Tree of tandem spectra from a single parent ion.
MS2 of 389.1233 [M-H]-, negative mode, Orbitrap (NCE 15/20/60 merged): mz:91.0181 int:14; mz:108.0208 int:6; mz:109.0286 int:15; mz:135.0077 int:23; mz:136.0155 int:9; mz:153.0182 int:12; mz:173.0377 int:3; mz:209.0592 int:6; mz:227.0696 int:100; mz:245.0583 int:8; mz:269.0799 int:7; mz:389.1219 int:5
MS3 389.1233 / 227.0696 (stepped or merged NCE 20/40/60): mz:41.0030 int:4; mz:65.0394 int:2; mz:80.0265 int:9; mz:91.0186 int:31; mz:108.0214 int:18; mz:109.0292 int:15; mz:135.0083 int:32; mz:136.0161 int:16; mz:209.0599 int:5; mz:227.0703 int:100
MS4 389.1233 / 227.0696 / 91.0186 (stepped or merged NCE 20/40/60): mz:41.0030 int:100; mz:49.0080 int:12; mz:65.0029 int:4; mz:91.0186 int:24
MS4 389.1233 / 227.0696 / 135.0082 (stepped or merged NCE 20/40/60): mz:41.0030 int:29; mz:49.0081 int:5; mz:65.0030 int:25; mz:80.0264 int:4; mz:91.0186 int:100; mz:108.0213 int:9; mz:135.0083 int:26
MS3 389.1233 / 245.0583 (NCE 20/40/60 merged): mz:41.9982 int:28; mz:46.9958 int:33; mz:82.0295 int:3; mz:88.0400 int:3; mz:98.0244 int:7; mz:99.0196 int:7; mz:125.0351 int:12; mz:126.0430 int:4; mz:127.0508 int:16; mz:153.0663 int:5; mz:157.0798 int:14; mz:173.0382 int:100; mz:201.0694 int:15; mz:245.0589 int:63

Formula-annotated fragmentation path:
C20H21O8-, minus C6H10O5 gives C14H11O3-, minus C8H8O2 gives C6H3O-
C20H21O8-, minus C6H10O5 gives C14H11O3-, minus C7H8 gives C7H3O3-
Proposed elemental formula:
C20H22O8
Annotated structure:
O=C(Cc1ccccc1)c1ccc(OC2OC(CO)C(O)C(O)C2O)cc1O
